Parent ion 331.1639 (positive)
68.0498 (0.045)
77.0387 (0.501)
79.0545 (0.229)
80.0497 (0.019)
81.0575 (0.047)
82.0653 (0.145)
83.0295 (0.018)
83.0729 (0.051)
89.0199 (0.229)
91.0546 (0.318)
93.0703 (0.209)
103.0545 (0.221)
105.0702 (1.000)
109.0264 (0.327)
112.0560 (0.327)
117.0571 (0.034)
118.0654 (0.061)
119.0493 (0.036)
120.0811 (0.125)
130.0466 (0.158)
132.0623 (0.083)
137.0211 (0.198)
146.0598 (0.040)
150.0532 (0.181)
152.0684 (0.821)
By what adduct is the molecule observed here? [M+H]+. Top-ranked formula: C16H21F3N2O2. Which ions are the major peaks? 152.0684 C6H9F3N+; 105.0702 C8H9+; 77.0387 C6H5+. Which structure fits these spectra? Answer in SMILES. COCc1ccccc1CNC(=O)C1CN(C)CC1C(F)(F)F. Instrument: Bruker timsTOF Pro 2. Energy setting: 60 eV. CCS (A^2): 171.3.
